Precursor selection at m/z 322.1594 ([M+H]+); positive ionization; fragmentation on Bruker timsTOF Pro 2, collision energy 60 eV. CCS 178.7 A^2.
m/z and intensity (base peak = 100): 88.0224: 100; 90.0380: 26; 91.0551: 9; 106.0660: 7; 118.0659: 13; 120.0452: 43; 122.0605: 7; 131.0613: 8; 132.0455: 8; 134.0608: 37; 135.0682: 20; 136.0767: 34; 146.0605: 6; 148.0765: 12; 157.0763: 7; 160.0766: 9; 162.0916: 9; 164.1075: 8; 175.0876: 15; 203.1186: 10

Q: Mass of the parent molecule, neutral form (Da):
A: 321.1511
Q: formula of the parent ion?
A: C16H24N3O2S+
Q: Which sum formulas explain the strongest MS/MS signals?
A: 134.0608 C8H8NO+; 120.0452 C7H6NO+; 88.0224 C3H6NS+
Q: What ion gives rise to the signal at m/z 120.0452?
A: C7H6NO+
Q: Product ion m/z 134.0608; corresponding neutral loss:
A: C8H16N2OS
Q: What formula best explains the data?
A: C16H23N3O2S
Q: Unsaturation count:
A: 7
Q: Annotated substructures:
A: amide, secondary amine, aniline nitrogen, thioether, benzene ring, piperazine
Q: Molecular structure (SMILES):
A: CCOc1ccccc1N1CCN(C(=O)C2CSCN2)CC1
